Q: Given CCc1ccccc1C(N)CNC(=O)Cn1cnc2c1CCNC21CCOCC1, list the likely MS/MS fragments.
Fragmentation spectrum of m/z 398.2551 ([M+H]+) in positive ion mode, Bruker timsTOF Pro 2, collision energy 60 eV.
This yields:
147.0923 / 1000 C9H11N2+, 322.1931 / 970 C20H24N3O+, 135.0925 / 833 C8H11N2+, 175.0885 / 789 C10H11N2O+, 204.1141 / 627 C11H14N3O+, 148.0989 / 548 C9H12N2+, 131.0835 / 470, 118.0660 / 450 C8H8N+, 132.0745 / 431, 205.1038 / 342, 192.1139 / 332 C10H14N3O+, 133.0766 / 322 C8H9N2+, 323.1922 / 293, 146.0924 / 293, 117.0638 / 256, 159.0921 / 252 C10H11N2+, 120.0813 / 240 C8H10N+, 91.0553 / 230 C7H7+, 176.0855 / 214
